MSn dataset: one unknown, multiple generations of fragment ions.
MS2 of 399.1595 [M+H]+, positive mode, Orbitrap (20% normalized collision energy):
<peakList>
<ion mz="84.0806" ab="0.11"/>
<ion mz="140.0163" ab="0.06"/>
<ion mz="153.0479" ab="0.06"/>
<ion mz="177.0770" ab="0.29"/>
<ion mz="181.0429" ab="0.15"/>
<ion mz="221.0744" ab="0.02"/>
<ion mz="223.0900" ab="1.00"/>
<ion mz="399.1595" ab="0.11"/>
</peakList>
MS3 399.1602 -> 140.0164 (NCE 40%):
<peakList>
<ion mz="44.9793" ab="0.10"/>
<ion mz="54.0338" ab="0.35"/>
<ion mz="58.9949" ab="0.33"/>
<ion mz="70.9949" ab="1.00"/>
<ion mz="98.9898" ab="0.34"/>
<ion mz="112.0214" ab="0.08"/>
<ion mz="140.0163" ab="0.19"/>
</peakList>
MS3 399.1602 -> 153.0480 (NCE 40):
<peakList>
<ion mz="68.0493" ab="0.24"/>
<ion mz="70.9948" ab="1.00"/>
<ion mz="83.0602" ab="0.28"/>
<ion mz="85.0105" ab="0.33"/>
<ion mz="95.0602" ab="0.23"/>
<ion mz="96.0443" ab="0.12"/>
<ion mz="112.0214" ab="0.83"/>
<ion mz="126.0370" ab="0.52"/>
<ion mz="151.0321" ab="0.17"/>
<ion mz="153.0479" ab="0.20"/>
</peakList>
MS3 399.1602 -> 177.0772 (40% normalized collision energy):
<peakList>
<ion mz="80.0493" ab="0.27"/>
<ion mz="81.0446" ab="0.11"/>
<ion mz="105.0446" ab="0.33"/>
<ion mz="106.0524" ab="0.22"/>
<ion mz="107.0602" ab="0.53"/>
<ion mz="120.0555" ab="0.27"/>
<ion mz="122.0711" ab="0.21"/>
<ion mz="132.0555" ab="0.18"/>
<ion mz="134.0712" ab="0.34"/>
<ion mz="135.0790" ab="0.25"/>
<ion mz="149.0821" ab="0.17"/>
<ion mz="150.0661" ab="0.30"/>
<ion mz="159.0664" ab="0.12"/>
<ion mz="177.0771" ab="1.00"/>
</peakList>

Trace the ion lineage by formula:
C19H23N6O2S+ -(C13H17N5O)-> C6H6NOS+
C19H23N6O2S+ -(C12H14N4O2)-> C7H9N2S+
C19H23N6O2S+ -(C11H14N2OS)-> C8H9N4O+
{"formula": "C19H22N6O2S", "name": "2-(2-methyl-1,3-thiazol-5-yl)-1-(4-{[5-(1-methyl-1H-pyrazol-4-yl)pyrimidin-2-yl]oxy}piperidin-1-yl)ethan-1-one", "smiles": "Cc1ncc(CC(=O)N2CCC(Oc3ncc(-c4cnn(C)c4)cn3)CC2)s1"}
